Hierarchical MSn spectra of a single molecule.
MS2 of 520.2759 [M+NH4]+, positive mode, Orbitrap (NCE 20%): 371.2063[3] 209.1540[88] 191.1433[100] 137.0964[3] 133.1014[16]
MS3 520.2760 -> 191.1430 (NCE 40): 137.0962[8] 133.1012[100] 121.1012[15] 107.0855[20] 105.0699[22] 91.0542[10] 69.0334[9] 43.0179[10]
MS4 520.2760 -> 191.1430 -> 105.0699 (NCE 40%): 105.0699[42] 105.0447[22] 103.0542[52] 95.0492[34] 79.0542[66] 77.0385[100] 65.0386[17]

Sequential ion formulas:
C24H42NO11+ -(C11H23NO10)-> C13H19O+ -(C5H10O)-> C8H9+
- Composition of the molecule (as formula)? C24H38O11
- Class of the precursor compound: Fatty acyl glycosides
- Biosynthetic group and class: Terpenoids / Apocarotenoids
- Which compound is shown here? Salvionoside B
- Write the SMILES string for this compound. CC1=CC(=O)CC(C)(C)C1C=CC(C)OC1OC(CO)C(O)C(O)C1OC1OCC(O)(CO)C1O
- Best-known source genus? Trifolium
